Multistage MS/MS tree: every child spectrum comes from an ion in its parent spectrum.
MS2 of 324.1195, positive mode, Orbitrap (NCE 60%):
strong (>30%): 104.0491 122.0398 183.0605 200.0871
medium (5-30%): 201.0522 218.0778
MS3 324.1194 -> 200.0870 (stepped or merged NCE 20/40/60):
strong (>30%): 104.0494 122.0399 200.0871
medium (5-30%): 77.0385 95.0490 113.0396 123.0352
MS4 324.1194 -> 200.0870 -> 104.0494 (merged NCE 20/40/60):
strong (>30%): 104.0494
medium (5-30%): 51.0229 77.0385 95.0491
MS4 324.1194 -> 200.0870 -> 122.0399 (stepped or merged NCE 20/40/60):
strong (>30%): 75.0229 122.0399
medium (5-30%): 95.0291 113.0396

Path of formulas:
C20H16F2NO+ -(C7H5FO)-> C13H11FN+ -(C6H5F)-> C7H6N+
C20H16F2NO+ -(C7H5FO)-> C13H11FN+ -(C6H6)-> C7H5FN+
Adduct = [M+H]+
Formula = C20H15F2NO
Smiles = NC(=O)C(c1ccccc1)(c1ccc(F)cc1)c1ccc(F)cc1
Name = Senicapoc
